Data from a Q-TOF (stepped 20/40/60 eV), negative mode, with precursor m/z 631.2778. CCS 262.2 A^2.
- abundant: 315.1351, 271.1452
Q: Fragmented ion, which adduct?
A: [2M-H]-
Q: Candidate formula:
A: C17H20N2O4
Q: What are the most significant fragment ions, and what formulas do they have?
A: 315.1351 C17H19N2O4-, 271.1452 C16H19N2O2-
Q: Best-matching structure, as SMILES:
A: O=C(O)c1ccc(C(=O)NC2CCN(C(=O)C3CC3)CC2)cc1
Q: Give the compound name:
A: 4-[(1-cyclopropanecarbonylpiperidin-4-yl)carbamoyl]benzoic acid
